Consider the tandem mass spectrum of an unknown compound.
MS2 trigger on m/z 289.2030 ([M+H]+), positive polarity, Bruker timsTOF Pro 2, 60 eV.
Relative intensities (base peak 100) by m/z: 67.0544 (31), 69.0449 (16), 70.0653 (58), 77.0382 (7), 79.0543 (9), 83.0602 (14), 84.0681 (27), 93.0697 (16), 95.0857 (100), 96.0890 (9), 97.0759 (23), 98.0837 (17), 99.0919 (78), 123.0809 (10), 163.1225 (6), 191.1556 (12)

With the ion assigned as [M+H]+, the free molecule has mass 289.2030 - 1.0073 = 288.1957.
Mass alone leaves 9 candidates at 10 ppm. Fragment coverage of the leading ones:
C13H25FN4O2 -1.5 ppm, 92%
C16H24N4O +2.5 ppm, 98%
C14H29N2O2P -3.3 ppm, 92%
C9H21FN10 +7.8 ppm, 98%
C16H24N4O and C9H21FN10 explain the fragments about equally well. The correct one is C16H24N4O (+2.5 ppm, RDBE 7).
Product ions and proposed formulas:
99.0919 C5H11N2+, loss of C11H14N2O
98.0837 C5H10N2+, loss of C11H15N2O
97.0759 C5H9N2+, loss of C11H16N2O
95.0857 C7H11+, loss of C9H14N4O
84.0681 C4H8N2+, loss of C12H17N2O
70.0653 C4H8N+, loss of C12H17N3O
67.0544 C5H7+, loss of C11H18N4O
The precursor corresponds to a C16H24N4O species with structure [nH]1ccnc1C1CN(C(=O)CC2=CCCCC2)CCN1C.
